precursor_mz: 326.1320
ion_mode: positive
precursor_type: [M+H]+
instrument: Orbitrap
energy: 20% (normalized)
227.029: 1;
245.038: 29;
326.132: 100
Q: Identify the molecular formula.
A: C18H19N3OS
Q: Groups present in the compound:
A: amide, pyridine, piperidine, thiophene, imidazole
Q: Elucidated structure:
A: CC1CCCN(C(=O)c2nc3ccccn3c2-c2ccsc2)C1
Q: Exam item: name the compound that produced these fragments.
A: 3-METHYL-1-[3-(THIOPHEN-3-YL)IMIDAZO[1,2-A]PYRIDINE-2-CARBONYL]PIPERIDINE
